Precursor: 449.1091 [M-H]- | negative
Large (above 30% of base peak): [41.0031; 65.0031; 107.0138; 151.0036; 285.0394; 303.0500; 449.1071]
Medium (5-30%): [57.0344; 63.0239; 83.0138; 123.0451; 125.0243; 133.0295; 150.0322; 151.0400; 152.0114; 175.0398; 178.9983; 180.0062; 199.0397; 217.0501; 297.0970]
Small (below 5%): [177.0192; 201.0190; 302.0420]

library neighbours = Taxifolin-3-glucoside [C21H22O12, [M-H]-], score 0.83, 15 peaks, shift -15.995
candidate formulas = C14H21F2N8O3PS (+0.2 ppm), C21H22O11 (+0.4 ppm), C20H23ClF4N2OS (+1.8 ppm), C18H23ClN8S2 (-2.6 ppm), C16H22ClF2N6O3P (+3.6 ppm); 162 CHNOPSFCl formulas within 5 ppm
formula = C21H22O11
fragments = 285.0394 C15H9O6-; 151.0036 C7H3O4-; 107.0138 C6H3O2-; 65.0031 C4HO-; 41.0031 C2HO-
np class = Shikimates and Phenylpropanoids / Flavonoids
smiles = CC1OC(OC2C(=O)c3c(O)cc(O)cc3OC2c2ccc(O)c(O)c2)C(O)C(O)C1O
name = Astilbin
instrument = Orbitrap ID-X, MSn scans merged into one pseudo-MS2
collision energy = NCE 20/30/40/60 merged
